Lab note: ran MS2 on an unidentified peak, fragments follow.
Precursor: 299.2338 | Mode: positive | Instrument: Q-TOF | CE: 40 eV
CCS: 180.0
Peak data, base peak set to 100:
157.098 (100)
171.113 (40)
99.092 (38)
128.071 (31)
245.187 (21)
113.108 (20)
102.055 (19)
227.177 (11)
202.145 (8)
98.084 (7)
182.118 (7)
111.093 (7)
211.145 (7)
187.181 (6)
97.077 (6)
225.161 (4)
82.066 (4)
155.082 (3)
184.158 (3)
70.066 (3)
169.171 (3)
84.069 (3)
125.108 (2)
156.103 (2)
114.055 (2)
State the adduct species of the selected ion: [M+H]+. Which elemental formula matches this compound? C16H30N2O3. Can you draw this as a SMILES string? CC(C)(C)C(O)CN1CCN(C(=O)COCC2CC2)CC1. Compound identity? 2-(cyclopropylmethoxy)-1-[4-(2-hydroxy-3,3-dimethylbutyl)piperazin-1-yl]ethan-1-one.
